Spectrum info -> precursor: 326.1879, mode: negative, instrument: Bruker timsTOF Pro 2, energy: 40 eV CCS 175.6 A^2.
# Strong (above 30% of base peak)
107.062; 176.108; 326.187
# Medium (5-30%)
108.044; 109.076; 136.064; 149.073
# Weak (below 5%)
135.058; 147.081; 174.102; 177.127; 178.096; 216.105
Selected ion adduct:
[M-H]-
Give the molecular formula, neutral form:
C19H25N3O2
Give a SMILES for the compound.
COc1cccc(C2CCN(C(=O)Cc3c(C)n[nH]c3C)CC2)c1
